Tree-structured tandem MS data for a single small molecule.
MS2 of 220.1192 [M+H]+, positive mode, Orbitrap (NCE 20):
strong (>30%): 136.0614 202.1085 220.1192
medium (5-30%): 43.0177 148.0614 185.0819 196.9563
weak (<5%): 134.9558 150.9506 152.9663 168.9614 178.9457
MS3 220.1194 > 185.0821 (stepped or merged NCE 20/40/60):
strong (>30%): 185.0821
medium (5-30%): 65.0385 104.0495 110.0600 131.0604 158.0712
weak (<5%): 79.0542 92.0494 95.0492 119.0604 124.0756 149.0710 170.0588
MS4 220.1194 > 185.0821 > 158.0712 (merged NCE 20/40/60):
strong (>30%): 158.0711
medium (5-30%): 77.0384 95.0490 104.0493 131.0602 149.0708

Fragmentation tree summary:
C10H14N5O+ -(H5NO)-> C10H9N4+ -(CHN)-> C9H8N3+
Formula	C10H13N5O
Class	Organoheterocyclic compounds / Imidazopyrimidines
Smiles	CC(=CCNc1ncnc2nc[nH]c12)CO
Name	trans-Zeatin
Reported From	Zea mays, Solanum lycopersicum, Arabidopsis thaliana, among others
